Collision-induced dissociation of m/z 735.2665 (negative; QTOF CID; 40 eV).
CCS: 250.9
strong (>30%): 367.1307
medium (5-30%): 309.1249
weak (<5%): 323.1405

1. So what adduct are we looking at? [2M-H]-
2. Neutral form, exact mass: 368.1372
3. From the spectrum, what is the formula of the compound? C20H20N2O5
4. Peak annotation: 367.1307 C20H19N2O5-; 323.1405 C19H19N2O3-; 309.1249 C18H17N2O3-
5. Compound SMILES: C1CCN(c2ccc(C(=O)NCc3cccc(OCC(=O)O)c3)cc2)C1=O
6. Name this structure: 2-[3-({[4-(2-oxopyrrolidin-1-yl)phenyl]formamido}methyl)phenoxy]acetic acid
